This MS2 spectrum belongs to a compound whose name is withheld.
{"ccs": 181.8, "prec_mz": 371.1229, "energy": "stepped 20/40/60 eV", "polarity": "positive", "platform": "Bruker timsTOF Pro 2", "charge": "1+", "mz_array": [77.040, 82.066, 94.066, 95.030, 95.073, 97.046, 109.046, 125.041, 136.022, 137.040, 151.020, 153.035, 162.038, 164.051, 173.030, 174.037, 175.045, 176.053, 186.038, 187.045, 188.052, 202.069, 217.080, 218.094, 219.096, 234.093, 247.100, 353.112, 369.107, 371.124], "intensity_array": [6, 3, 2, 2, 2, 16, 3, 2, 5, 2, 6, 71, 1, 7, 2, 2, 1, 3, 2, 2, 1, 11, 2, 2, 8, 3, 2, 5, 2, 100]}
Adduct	[M+H]+
Formula	C20H19FN2O2S
Smiles	O=C(O)c1cc(F)ccc1CN1CCC(c2nc3ccccc3s2)CC1
Name	2-{[4-(1,3-benzothiazol-2-yl)piperidin-1-yl]methyl}-5-fluorobenzoic acid
